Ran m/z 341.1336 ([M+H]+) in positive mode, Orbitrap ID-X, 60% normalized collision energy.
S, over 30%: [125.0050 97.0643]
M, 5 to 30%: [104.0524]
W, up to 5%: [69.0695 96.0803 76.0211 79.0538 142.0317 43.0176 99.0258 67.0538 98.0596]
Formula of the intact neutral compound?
C16H24N2O2S2
Structure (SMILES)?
Cc1csc(C(=O)NCC2(N3CCSCC3)CCOCC2)c1
